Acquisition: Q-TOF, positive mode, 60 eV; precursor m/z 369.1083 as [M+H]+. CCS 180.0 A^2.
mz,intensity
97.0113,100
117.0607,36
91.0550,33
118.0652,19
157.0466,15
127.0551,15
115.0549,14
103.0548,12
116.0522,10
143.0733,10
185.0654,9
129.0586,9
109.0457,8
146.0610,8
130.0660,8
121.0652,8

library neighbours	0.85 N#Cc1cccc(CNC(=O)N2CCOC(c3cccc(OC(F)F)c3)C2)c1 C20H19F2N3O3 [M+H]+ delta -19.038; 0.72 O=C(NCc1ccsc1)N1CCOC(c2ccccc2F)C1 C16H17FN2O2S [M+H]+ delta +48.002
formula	C17H18F2N2O3S
fragments	157.0466 C8H7F2O+, 143.0733 C10H9N+, 127.0551 C7H8FO+, 121.0652 C8H9O+
groups	urea; benzene ring; morpholine; thiophene
smiles	C1COC(c2cccc(OC(F)F)c2)CN1C(=O)NCc1ccsc1
name	2-[3-(difluoromethoxy)phenyl]-N-[(thiophen-3-yl)methyl]morpholine-4-carboxamide
